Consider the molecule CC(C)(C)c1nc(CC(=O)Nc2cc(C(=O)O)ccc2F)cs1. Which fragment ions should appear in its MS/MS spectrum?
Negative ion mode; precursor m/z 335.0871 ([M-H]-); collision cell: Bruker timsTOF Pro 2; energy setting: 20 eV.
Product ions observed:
+++ (over 30%)	335.0874 [C16H16FN2O3S-] 271.0910 [C15H15N2OS-]
++ (5 to 30%)	315.0812 [C16H15N2O3S-] 291.0985 [C15H16FN2OS-] 188.0184 154.0697 [C8H12NS-] 154.0311 [C7H5FNO2-] 98.0069 [C4H4NS-]
+ (up to 5%)	235.0347 [C11H8FN2OS-] 180.0489 [C9H10NOS-] 70.9970
Collision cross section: 175.9
